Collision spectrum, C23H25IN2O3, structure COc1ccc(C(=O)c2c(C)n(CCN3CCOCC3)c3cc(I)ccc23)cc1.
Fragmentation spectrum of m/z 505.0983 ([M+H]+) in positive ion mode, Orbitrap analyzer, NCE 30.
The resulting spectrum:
[100.0755,2]|[114.0912,11]|[135.0439,100]
